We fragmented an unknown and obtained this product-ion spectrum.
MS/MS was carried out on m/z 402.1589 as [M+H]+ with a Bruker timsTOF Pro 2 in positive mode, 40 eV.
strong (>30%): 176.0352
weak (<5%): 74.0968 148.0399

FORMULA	C21H24ClN3O3
SMILES	CCN(CC)C(CNC(=O)c1ccc2c(c1)OCC(=O)N2)c1ccccc1Cl
